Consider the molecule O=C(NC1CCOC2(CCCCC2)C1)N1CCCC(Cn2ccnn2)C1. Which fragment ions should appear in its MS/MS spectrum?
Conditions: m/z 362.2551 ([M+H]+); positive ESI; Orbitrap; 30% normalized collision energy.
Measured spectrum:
| Mass | Int. [%] | Annotation |
| ----- | ----- | ----- |
| 44.0495 | 3 | C2H6N+ |
| 67.0542 | 5 | C5H7+ |
| 71.0491 | 5 | C4H7O+ |
| 93.0698 | 5 | C7H9+ |
| 98.0964 | 15 | C6H12N+ |
| 107.0855 | 5 | C8H11+ |
| 109.1012 | 5 | C8H13+ |
| 135.1168 | 24 | C10H15+ |
| 141.1022 | 46 | C7H13N2O+ |
| 153.1273 | 21 | C10H17O+ |
| 167.1292 | 29 | C8H15N4+ |
| 182.1289 | 3 |  |
| 193.1084 | 100 | C9H13N4O+ |
| 210.1350 | 87 | C9H16N5O+ |
| 236.1508 | 4 | C11H18N5O+ |
| 248.1506 | 28 | C12H18N5O+ |
